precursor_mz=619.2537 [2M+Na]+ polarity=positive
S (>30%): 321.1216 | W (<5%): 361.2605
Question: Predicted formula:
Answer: C17H18N2O3
Question: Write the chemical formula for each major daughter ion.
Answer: 321.1216 C17H18N2NaO3+
Question: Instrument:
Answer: Bruker timsTOF Pro 2
Question: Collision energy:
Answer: 20 eV
Question: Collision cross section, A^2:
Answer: 251.8
